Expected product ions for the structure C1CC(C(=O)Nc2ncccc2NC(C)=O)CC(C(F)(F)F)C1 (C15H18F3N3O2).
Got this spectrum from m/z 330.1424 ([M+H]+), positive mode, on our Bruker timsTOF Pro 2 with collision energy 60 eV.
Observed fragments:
DOMINANT: 93.045 [C5H5N2+] 109.045 [C7H6F+] 110.072 [C5H8N3+] 111.061 [C7H8F+]
INTERMEDIATE: 91.055 [C7H7+] 95.030 103.036 [C5H5F2+] 131.067 [C7H9F2+]
CCS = 173.3
